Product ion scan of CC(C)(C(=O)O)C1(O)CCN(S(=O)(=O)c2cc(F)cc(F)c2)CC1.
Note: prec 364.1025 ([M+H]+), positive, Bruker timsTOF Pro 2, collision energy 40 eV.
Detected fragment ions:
strong (>30%): 122.098 300.086 176.981 80.050 113.020
medium (5-30%): 107.074 108.082 105.071 82.065 94.066 95.087 81.070
